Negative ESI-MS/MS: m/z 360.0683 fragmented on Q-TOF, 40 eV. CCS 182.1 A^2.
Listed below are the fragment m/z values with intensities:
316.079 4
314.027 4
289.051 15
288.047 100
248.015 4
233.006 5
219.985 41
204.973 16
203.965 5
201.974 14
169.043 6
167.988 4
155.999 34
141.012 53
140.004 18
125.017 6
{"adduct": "[M-H]-", "formula": "C15H20ClNO5S", "smiles": "CCOc1cc(C)c(Cl)cc1S(=O)(=O)N1CCC(C(=O)O)CC1"}
